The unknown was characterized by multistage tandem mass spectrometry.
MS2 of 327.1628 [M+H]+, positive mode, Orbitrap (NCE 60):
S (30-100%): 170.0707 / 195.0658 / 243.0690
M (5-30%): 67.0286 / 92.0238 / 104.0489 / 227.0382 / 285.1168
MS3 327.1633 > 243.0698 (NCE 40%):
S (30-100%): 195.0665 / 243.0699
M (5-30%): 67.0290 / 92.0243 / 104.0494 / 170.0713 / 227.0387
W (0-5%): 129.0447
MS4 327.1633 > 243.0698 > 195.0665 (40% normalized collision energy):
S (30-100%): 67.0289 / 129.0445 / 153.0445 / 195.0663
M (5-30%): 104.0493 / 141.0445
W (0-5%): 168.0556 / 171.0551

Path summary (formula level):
C18H23N4S+ -(C6H12)-> C12H11N4S+ -(CH4S)-> C11H7N4+
Q: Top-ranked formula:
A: C18H22N4S
Q: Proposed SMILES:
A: CCCN(CCC)c1nc(SC)nc(-c2ccccc2)c1C#N
